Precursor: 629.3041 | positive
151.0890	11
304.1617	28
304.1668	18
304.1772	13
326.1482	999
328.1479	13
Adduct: [2M+Na]+
Formula: C16H21N3O3
Fragments: 326.1482 C16H21N3NaO3+
Smiles: CC(=O)N1CCCC(C(=O)N2CCOc3nc(C)ccc32)C1
Instrument: Bruker timsTOF Pro 2
Collision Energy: 40 eV
Ccs: 236.3
